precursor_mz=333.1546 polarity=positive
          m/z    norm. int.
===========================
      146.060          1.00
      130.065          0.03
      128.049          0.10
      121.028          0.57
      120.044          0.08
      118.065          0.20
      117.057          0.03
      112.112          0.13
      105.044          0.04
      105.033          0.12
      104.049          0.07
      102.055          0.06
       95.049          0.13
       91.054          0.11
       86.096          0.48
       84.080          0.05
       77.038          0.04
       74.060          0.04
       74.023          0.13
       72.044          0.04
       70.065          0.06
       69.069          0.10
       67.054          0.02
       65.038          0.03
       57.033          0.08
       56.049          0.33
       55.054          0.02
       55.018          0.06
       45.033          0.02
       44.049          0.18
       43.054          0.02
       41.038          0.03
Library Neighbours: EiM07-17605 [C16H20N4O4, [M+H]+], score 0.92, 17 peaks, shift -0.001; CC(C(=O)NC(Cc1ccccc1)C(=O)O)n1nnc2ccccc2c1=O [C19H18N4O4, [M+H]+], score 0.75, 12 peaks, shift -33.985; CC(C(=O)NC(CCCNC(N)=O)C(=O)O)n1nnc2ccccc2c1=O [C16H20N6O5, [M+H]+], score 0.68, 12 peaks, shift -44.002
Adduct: [M+H]+
Formula: C16H20N4O4
Precursor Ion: C16H21N4O4+
Groups: carboxylic acid; amide; benzene ring
Smiles: CC(C)CC(NC(=O)C(C)n1nnc2ccccc2c1=O)C(=O)O
Instrument: Orbitrap ID-X
Collision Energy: NCE 60%
